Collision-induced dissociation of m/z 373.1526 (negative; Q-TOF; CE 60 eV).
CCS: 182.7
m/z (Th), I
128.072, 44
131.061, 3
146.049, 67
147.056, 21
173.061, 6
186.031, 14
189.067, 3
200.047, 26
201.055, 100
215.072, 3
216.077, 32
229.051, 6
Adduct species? [M-H]-. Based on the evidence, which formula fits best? C18H22N4O5. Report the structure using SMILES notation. CN(CC(=O)N1CCC(C(=O)O)CC1)C(=O)c1ccc2[nH]c(=O)n(C)c2c1.
